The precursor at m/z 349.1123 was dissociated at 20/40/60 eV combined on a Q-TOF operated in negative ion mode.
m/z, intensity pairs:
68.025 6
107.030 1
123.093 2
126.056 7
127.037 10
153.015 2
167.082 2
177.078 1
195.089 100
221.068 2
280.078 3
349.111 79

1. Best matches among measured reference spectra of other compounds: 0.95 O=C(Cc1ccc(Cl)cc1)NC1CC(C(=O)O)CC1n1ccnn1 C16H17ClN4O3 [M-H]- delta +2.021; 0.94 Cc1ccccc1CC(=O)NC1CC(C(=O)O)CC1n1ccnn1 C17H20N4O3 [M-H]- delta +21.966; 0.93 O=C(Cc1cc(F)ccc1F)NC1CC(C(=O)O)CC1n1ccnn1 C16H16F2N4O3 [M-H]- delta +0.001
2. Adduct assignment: [M-H]-
3. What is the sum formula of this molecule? C16H16F2N4O3
4. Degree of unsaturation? 10
5. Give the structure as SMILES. O=C(Cc1cccc(F)c1F)NC1CC(C(=O)O)CC1n1ccnn1
